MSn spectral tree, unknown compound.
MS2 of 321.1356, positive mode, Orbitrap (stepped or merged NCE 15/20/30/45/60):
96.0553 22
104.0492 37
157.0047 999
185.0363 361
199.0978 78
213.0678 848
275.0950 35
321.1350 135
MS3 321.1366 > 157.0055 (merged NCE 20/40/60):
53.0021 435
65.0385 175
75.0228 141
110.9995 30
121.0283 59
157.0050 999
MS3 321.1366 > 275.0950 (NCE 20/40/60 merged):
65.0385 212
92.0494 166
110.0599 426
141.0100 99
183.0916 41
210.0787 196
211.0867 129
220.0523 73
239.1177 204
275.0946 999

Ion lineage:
C17H22ClN2O2+ -(C2H6O)-> C15H16ClN2O+
{"adduct": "[M+H]+", "formula": "C17H21ClN2O2", "smiles": "CCOc1cc(CNCc2ccccn2)cc(Cl)c1OCC"}
